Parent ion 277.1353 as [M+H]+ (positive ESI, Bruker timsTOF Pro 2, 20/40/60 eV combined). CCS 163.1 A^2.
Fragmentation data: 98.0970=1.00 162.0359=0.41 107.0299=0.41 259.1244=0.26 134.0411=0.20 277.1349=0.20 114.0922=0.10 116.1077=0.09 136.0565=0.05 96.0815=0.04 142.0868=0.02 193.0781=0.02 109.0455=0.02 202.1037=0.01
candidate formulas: C16H21O2P (+0.4 ppm), C15H17FN2O2 (+2.2 ppm), C12H21FN2O2S (-10.0 ppm); 19 CHNOPSFCl formulas within 10 ppm
formula: C15H17FN2O2
neutral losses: H2O (water) to 259.1244
rdbe: 8
groups: amide, alcohol, benzene ring, indole, aryl fluoride
smiles: CN(C(=O)c1cc2c(F)cccc2[nH]1)C1CCCC1O
